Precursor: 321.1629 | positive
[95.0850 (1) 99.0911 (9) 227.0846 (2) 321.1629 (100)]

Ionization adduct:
[M+H]+
Candidate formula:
C17H24N2O2S
Main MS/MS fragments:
99.0911 C5H11N2+
2D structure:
O=S(=O)(c1ccccc1)N1CCN(CC2CC=CCC2)CC1
Title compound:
1-(cyclohex-3-en-1-ylmethyl)-4-(phenylsulfonyl)piperazine
Instrument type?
Orbitrap ID-X
Which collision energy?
NCE 20
